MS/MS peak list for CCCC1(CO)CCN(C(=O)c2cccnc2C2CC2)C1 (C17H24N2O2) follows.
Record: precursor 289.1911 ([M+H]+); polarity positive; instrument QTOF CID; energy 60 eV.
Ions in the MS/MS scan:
dominant (over 30%): 91.054 [C7H7+], 92.052, 120.082 [C8H10N+]
